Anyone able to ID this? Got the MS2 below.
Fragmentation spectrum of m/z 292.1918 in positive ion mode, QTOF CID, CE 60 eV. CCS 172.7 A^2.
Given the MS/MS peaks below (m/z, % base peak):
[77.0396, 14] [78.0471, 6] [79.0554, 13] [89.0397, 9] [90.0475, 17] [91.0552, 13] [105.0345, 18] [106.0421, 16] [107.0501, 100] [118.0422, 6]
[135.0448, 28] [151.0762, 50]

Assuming [M+H]+, what neutral mass results? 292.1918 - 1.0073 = 291.1845 Da.
10 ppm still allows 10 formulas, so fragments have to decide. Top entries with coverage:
C10H25N7OS +1.4 ppm, 24%
C17H25NO3 +3.7 ppm, 100%
C15H22FN5 -4.8 ppm, 25%
C12H26ClN5O +6.6 ppm, 35%
C11H26N5O2P +7.3 ppm, 20%
Preferred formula C17H25NO3 -- +3.7 ppm, RDBE 6, strongest fragment support.
Peak-by-peak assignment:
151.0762 C9H11O2+, loss of C8H15NO
135.0448 C8H7O2+, loss of C9H19NO
107.0501 C7H7O+, loss of C10H19NO2; hydroxybenzyl
106.0421 C7H6O+, loss of C10H20NO2
105.0345 C7H5O+, loss of C10H21NO2
90.0475 C7H6+, loss of C10H20NO3
77.0396 C6H5+, loss of C11H21NO3; phenyl
Fragment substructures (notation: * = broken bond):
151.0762 *Cc1ccc(OC)c(OC)c1
135.0448 *c1ccc(OC)c(OC)c1
Match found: C17H25NO3 / C1CN(Cc2ccc(OC)c(OC)c2)CC2(CCCC2)O1
